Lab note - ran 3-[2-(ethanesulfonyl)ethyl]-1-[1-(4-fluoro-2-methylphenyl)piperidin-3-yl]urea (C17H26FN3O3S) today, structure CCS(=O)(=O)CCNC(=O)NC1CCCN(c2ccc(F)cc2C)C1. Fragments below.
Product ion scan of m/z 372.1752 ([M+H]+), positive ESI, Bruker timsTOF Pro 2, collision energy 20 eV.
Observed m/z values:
138.0590 6 C4H12NO2S+
192.1187 30 C12H15FN+
209.1454 11 C12H18FN2+
235.1245 61 C13H16FN2O+
372.1757 100 C17H27FN3O3S+
